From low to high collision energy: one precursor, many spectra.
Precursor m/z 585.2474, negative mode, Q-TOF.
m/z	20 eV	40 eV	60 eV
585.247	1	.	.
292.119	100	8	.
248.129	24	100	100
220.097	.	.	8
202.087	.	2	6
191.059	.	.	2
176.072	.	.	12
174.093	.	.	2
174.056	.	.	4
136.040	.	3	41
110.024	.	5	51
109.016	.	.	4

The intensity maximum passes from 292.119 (C15H18NO5-) at low energy to 248.129 (C14H18NO3-) at high energy.
Adduct: [2M-H]-
Fragments: 292.119 C15H18NO5-, 248.129 C14H18NO3-, 176.072 C10H10NO2-, 136.040 C7H6NO2-, 110.024 C5H4NO2-
Formula: C15H19NO5
Smiles: c1(C(=O)O)ccc(C(=O)NC2CC(OCC)C23CCC3)o1
